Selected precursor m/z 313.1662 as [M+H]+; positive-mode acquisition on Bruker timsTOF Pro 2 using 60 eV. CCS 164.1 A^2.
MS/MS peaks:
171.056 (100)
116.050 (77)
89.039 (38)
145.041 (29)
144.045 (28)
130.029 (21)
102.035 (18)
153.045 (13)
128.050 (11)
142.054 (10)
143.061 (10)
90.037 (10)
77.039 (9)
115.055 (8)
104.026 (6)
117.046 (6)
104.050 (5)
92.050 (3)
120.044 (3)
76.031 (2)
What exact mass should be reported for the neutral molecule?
312.1586
Report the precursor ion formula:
C17H21N4O2+
Fragment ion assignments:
171.056 C10H7N2O+, 153.045 C10H5N2+, 144.045 C9H6NO+, 130.029 C8H4NO+, 128.050 C9H6N+, 116.050 C8H6N+, 102.035 C7H4N+, 89.039 C7H5+
Suggest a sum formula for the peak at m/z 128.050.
C9H6N+
Single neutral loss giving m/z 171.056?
C7H14N2O
List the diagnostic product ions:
77.039 = phenyl
Write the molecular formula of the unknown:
C17H20N4O2
DBE:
10
Detected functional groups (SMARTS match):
amide; benzene ring; piperidine; pyrazole
Can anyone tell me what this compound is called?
N-(1-acetylpiperidin-4-yl)-2-(1H-pyrazol-1-yl)benzamide
Elucidated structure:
CC(=O)N1CCC(NC(=O)c2ccccc2-n2cccn2)CC1
